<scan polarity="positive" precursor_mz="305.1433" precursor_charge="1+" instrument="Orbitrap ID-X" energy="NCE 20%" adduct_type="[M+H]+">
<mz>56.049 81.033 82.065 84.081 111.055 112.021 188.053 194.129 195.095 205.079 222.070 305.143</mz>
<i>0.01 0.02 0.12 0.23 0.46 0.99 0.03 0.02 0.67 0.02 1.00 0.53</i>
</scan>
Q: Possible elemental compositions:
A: C15H20N4OS (+0.8 ppm), C12H18F2N4O3 (+4.4 ppm), C9H23Cl2FN6 (+4.9 ppm); 15 CHNOPSFCl formulas within 5 ppm
Q: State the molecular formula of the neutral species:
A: C15H20N4OS
Q: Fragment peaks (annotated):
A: 195.095 C10H15N2S+, 112.021 C5H6NS+, 111.055 C5H7N2O+, 84.081 C5H10N+, 82.065 C5H8N+
Q: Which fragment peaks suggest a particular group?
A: 84.081 = tetrahydropyridinium (piperidine type)
Q: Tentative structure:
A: Cc1cnc(OC2CCN(Cc3scnc3C)CC2)nc1
